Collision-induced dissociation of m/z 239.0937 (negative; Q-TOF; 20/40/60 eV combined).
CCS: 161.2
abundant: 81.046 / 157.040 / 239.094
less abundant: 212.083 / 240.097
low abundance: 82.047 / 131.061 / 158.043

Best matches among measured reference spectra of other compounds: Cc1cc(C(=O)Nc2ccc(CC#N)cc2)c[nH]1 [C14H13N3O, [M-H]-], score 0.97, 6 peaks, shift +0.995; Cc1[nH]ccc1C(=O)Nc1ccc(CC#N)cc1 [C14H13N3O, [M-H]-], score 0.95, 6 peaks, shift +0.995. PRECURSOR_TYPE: [M-H]-. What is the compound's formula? C13H12N4O. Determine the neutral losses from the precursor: CHN (hydrogen cyanide) to 212.083. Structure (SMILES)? Cc1[nH]ncc1C(=O)Nc1ccc(CC#N)cc1.
